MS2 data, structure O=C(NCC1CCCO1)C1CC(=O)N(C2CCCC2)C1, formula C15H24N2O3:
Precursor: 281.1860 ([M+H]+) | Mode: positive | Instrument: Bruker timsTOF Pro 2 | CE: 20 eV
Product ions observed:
s, above 30% of base peak: 281.1860 [C15H25N2O3+], 213.1239 [C10H17N2O3+], 184.0973 [C9H14NO3+], 98.0968 [C6H12N+] | m, 5-30%: 166.0867 [C9H12NO2+], 85.0648 [C5H9O+] | w, below 5%: 195.1129 [C10H15N2O2+], 102.0915 [C5H12NO+], 100.0393 [C4H6NO2+]
